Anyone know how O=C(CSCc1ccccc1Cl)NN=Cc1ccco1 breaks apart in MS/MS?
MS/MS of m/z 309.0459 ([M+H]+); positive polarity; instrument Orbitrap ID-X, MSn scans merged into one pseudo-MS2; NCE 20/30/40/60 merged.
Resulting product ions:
|ProductMz|rel. int. %|label|
|-----|-----|-----|
|43.029|10|CH3N2+|
|56.049|5||
|63.023|12||
|65.039|4||
|67.042|4|C4H5N+|
|72.984|9||
|83.060|8|C4H7N2+|
|89.038|30|C7H5+|
|90.046|14|C7H6+|
|94.029|6|C5H4NO+|
|99.000|16||
|111.055|59|C5H7N2O+|
|125.015|100|C7H6Cl+|
|171.003|3|C8H8ClS+|
|309.046|7|C14H14ClN2O2S+|
